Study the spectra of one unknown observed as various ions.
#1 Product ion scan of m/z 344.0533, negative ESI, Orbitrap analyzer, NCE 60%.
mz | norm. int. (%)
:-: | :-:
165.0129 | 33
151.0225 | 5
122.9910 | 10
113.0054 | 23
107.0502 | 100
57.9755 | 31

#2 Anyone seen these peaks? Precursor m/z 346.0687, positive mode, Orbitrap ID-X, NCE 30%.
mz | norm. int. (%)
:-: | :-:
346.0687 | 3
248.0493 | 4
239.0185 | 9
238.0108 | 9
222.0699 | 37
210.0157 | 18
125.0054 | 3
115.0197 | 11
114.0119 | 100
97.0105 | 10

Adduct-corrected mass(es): 345.0606 from 344.0533 as [M-H]-, 345.0614 from 346.0687 as [M+H]+.
Question: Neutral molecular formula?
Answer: C16H15N3O2S2
Question: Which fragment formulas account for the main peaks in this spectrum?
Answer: from the [M+H]+ precursor, 222.0699 C10H12N3OS+; 210.0157 C8H8N3S2+; 115.0197 C3H5N3S+; 114.0119 C3H4N3S+; 97.0105 C5H5S+
Question: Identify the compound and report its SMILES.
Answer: Cc1ccc(OCc2nnc(NC(=O)Cc3cccs3)s2)cc1
